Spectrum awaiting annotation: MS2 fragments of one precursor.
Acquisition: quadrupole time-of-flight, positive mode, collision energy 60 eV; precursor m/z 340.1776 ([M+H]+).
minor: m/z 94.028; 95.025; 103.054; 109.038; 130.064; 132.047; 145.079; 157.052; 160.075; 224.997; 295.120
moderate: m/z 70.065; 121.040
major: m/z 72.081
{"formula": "C18H21N5O2", "smiles": "Cc1ccc(NC(=O)c2cnn(CCN(C)C)c2)cc1-c1ncco1", "name": "1-[2-(dimethylamino)ethyl]-N-[4-methyl-3-(1,3-oxazol-2-yl)phenyl]-1H-pyrazole-4-carboxamide"}
